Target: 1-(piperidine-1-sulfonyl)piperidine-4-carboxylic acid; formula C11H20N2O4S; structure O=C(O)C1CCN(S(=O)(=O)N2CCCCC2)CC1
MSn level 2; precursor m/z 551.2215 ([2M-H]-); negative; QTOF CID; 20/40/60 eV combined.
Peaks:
m/z (Th)           relative abundance assignment
148.044            40                 C5H10NO2S-
190.017            25                 C6H8NO4S-
231.117            196                C10H19N2O2S-
275.107            999                C11H19N2O4S-
CCS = 232.0
